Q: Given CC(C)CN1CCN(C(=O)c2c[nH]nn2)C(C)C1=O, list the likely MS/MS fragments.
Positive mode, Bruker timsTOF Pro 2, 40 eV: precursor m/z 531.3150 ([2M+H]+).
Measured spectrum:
| m/z | rel. int. | ion |
|---|---|---|
| 266.162 | 100 | C12H20N5O2+ |
| 238.165 | 22 | C11H20N5O+ |
| 210.159 | 22 |  |
| 195.126 | 32 | C9H15N4O+ |
| 193.136 | 10 |  |
| 165.067 | 43 |  |
| 153.066 | 11 | C7H9N2O2+ |
| 143.120 | 13 | C7H15N2O+ |
| 139.086 | 10 | C7H11N2O+ |
| 137.072 | 21 | C7H9N2O+ |
| 128.107 | 8 | C7H14NO+ |
| 112.076 | 14 | C6H10NO+ |
| 100.112 | 15 | C6H14N+ |
| 70.065 | 11 | C4H8N+ |
| 70.030 | 8 | C3H4NO+ |
